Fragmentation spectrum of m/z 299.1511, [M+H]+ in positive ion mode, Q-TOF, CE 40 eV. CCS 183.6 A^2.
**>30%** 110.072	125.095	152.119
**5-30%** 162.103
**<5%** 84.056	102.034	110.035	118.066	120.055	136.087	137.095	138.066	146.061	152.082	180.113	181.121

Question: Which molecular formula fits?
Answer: C16H18N4O2
Question: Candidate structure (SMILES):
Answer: CC(Oc1ccc(C#N)cc1)C(=O)Nc1cc(C(C)C)n[nH]1
